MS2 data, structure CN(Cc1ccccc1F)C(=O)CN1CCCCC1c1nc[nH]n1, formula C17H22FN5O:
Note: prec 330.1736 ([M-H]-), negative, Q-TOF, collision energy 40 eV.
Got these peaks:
81.0322 | 5
82.0399 | 3 (C3H4N3-)
94.0402 | 11 (C4H4N3-)
108.0561 | 4 (C5H6N3-)
120.0562 | 7 (C6H6N3-)
122.0727 | 3 (C6H8N3-)
134.0615 | 3 (C8H8NO-)
134.0718 | 3 (C7H8N3-)
136.0882 | 4 (C7H10N3-)
151.0996 | 4
163.0983 | 100 (C8H11N4-)
165.1134 | 2 (C8H13N4-)
173.0837 | 2 (C9H9N4-)
191.0943 | 11 (C9H11N4O-)
